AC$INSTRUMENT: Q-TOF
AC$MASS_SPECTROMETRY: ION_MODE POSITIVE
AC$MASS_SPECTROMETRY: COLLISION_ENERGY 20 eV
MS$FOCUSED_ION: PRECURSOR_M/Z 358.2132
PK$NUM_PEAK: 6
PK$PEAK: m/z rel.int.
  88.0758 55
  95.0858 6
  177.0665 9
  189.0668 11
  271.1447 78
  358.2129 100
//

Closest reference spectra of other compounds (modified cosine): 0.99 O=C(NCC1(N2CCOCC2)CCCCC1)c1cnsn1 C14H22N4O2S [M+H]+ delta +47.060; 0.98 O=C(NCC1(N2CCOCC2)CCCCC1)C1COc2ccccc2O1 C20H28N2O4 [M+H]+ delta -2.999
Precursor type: [M+H]+
Formulas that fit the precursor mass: C20H27N3O3 (+1.9 ppm), C12H32ClN7OS (-5.1 ppm), C13H32N3O6P (+8.5 ppm); 41 CHNOPSFCl formulas within 10 ppm
What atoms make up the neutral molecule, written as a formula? C20H27N3O3
Which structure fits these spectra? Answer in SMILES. N#Cc1ccccc1OCC(=O)NCC1(N2CCOCC2)CCCCC1
So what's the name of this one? 2-(2-cyanophenoxy)-N-{[1-(morpholin-4-yl)cyclohexyl]methyl}acetamide
